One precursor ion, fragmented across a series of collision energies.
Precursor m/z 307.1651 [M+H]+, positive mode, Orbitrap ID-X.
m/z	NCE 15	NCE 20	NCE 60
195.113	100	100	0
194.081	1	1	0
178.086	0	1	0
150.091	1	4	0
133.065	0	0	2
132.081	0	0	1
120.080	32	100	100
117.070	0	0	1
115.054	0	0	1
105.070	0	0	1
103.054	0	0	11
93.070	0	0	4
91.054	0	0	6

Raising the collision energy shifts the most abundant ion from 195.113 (C10H15N2O2+) to 120.080 (C8H10N+).
Peak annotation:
195.113 C10H15N2O2+, 120.080 C8H10N+, 103.054 C8H7+
Which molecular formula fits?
C16H22N2O4
SMILES:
NC(=O)C(O)C(Cc1ccccc1)NC(=O)OC1CCCC1
